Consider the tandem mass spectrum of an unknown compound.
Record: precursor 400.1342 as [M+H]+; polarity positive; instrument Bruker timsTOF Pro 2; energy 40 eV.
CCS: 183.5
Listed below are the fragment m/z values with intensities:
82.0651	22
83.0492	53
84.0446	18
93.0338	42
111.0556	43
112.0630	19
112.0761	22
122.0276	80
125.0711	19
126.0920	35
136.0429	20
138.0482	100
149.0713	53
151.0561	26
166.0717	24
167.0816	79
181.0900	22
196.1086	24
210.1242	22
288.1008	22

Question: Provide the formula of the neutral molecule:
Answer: C17H22FN3O5S
Question: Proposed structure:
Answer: Cc1noc(C2CCC(CN(CCOc3ccc(F)cc3)S(C)(=O)=O)O2)n1
